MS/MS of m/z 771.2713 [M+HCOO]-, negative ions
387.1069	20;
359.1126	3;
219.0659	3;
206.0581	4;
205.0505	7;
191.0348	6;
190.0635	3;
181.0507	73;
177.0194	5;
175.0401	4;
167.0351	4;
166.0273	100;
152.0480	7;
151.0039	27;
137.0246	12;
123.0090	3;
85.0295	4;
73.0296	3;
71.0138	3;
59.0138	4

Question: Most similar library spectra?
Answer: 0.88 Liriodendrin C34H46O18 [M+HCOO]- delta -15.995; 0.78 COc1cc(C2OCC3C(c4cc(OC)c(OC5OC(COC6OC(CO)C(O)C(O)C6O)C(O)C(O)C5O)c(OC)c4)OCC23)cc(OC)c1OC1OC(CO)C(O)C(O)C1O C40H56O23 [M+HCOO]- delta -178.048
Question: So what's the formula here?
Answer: C34H46O17
Question: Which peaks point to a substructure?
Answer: 59.0138 = acetate or sugar cross-ring ion
Question: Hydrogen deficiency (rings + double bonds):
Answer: 12
Question: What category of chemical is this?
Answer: Lignans, neolignans and related compounds / Lignan glycosides
Question: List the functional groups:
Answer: phenol; alcohol; methoxy; glycoside; benzene ring
Question: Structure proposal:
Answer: c1(OC)cc(C2OCC3C(c4cc(OC)c(OC5OC(CO)C(O)C(O)C5OC5OC(C)C(O)C(O)C5O)c(OC)c4)OCC23)cc(OC)c1O
Question: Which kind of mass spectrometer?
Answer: Orbitrap ID-X
Question: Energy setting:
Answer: NCE 60
